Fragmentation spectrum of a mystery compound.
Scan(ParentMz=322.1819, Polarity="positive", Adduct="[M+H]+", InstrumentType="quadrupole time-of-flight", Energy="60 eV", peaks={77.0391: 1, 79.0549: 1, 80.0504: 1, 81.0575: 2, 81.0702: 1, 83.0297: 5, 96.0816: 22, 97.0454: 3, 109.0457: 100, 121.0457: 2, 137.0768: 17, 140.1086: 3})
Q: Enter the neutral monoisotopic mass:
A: 321.1740
Q: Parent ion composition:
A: C18H25FNO3+
Q: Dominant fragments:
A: 137.0768 C9H10F+; 109.0457 C7H6F+; 96.0816 C6H10N+
Q: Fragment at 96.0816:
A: C6H10N+
Q: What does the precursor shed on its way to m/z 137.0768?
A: C9H15NO3
Q: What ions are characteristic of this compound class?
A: 109.0457 = fluorobenzyl
Q: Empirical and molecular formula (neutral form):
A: C18H24FNO3
Q: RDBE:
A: 7
Q: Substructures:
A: carboxylic acid, amide, benzene ring, piperidine, aryl fluoride
Q: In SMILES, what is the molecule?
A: CC(C)(C(=O)N1CCCC(CCC(=O)O)C1)c1ccc(F)cc1
